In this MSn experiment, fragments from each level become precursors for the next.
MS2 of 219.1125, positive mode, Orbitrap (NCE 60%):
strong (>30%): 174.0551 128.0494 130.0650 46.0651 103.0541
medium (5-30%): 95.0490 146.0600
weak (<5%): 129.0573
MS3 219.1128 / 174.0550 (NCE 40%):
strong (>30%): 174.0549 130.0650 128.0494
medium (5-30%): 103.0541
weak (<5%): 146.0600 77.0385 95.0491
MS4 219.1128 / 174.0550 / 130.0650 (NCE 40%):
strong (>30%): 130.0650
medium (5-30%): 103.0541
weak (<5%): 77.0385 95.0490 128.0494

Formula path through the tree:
C12H15N2O2+, minus C2H7N gives C10H8NO2+, minus CO2 gives C9H8N+
Question: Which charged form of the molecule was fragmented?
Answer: [M+H]+
Question: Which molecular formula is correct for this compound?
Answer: C12H14N2O2
Question: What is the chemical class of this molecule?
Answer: Organoheterocyclic compounds > Indoles and derivatives
Question: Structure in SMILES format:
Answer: CN(C)Cc1c[nH]c2cc(C(=O)O)ccc12
